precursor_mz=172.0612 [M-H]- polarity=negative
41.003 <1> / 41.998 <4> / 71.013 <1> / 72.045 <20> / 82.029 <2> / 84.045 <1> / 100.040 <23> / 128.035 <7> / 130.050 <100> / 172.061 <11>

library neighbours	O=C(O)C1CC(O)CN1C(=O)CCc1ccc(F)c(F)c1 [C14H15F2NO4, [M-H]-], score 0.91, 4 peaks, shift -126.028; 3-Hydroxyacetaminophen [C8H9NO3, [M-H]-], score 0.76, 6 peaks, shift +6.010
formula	C7H11NO4
fragments	130.050 C5H8NO3-, 100.040 C4H6NO2-, 72.045 C3H6NO-
neutral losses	C2H2O (ketene) to 130.050
rdbe	3
groups	carboxylic acid; amide; alcohol; pyrrolidine
smiles	CC(=O)N1CC(O)CC1C(=O)O
name	Oxaceprol
instrument	Orbitrap ID-X
collision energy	merged NCE 20/30/60
